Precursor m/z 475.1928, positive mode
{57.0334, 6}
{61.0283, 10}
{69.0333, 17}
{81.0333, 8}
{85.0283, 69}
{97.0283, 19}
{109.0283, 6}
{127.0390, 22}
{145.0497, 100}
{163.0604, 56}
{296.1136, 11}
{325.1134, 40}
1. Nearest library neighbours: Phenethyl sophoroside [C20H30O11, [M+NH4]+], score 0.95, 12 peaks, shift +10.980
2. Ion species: [M+NH4]+
3. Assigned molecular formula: C20H27NO11
4. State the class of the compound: Organic oxygen compounds > Organooxygen compounds > Carbohydrates and carbohydrate conjugates
5. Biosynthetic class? Amino acids and Peptides / Amino acid glycosides
6. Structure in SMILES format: N#CC(OC1OC(COC2OC(CO)C(O)C(O)C2O)C(O)C(O)C1O)c1ccccc1
7. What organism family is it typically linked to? Rosaceae
8. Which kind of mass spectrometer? Orbitrap ID-X
9. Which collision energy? stepped or merged NCE 15/20/60
